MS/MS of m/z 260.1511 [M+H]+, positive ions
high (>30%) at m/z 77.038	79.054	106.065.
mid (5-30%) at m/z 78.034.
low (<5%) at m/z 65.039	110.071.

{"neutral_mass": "259.1433", "formula": "C13H17N5O", "rdbe": "8", "groups": "urea; pyridine; pyrazole", "name": "3-(1-ethyl-1H-pyrazol-4-yl)-1-[(3-methylpyridin-2-yl)methyl]urea", "smiles": "CCn1cc(NC(=O)NCc2ncccc2C)cn1", "instrument": "Bruker timsTOF Pro 2", "collision_energy": "60 eV", "ccs": "162.4"}
